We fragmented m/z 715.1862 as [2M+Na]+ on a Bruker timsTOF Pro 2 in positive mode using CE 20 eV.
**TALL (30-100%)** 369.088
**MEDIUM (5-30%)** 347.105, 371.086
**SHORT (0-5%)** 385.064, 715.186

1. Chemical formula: C17H18N2O4S
